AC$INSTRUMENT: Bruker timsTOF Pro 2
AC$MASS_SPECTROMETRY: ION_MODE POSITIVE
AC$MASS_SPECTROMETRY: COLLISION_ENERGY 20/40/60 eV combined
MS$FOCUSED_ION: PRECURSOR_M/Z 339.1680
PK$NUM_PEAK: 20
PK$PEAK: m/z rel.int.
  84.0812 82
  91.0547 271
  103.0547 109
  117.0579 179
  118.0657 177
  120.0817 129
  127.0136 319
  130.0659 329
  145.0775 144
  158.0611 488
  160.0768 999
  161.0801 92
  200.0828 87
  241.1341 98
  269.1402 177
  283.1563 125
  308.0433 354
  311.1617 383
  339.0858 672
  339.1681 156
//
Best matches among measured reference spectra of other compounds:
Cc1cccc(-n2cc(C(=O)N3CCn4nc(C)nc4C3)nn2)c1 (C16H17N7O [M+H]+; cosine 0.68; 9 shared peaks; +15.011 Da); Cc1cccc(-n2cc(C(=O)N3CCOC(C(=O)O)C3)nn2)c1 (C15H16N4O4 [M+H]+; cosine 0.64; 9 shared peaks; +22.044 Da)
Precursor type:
[M+H]+
If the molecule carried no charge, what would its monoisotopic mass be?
338.1604
Candidate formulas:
C16H18N8O (+1.1 ppm), C10H20F2N8O3 (-5.7 ppm), C18H27ClN2S (+7.0 ppm), C12H24ClFN6O2 (-7.7 ppm); 44 CHNOPSFCl formulas within 10 ppm
Molecular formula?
C16H18N8O
Annotated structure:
C(=O)(c1cn(-c2cccc(C)c2)nn1)N1CCCC(c2nnn[nH]2)C1
